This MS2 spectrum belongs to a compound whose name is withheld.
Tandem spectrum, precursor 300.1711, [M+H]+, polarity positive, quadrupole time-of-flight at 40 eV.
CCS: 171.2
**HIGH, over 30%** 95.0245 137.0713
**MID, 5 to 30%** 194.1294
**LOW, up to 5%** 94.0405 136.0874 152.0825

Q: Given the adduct [M+H]+, what is the neutral mass? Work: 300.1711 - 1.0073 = 299.1638 Da.
Taking C17H21N3O2 from the 23 candidates at 10 ppm (+1.5 ppm error, RDBE 9).
So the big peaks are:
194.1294 C10H16N3O+, loss of C7H6O
137.0713 C7H9N2O+, loss of C10H13NO
95.0245 C4H3N2O+, loss of C13H19NO
Our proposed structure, CC1CN(C(=O)c2ccn(C(C)C)n2)Cc2ccccc2O1, matches the formula C17H21N3O2.
Isomers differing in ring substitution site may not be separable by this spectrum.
